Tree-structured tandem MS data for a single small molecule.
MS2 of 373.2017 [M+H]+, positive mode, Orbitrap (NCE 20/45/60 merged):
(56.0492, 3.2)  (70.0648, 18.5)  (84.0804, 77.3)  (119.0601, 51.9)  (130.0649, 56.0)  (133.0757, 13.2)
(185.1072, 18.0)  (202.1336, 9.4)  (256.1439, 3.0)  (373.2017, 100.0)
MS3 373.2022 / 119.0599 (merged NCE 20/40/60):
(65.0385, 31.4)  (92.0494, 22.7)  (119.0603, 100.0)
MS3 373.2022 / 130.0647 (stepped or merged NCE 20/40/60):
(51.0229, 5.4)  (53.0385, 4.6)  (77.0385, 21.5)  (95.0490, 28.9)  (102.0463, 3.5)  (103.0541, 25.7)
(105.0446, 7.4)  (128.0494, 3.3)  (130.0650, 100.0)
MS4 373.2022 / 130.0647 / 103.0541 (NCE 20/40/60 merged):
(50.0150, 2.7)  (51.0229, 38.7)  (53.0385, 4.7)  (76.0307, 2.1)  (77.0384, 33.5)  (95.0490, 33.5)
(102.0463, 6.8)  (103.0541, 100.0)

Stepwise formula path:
C23H25N4O+, minus C16H18N2O gives C7H7N2+
C23H25N4O+, minus C14H17N3O gives C9H8N+, minus CHN gives C8H7+
1. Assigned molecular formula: C23H24N4O
2. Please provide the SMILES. O=C(CCn1ccc2ccccc21)N1CCCCC1c1nc2ccccc2[nH]1
